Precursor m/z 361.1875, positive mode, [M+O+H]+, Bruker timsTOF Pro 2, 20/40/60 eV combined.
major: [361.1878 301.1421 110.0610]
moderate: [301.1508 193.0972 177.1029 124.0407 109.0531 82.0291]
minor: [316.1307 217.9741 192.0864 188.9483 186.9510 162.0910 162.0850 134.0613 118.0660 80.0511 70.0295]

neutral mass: 344.1848
formula: C18H24N4O3
precursor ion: C18H25N4O4+
smiles: Cc1noc(C)c1C(=O)N1CCC(Oc2ccnc(CN(C)C)c2)C1
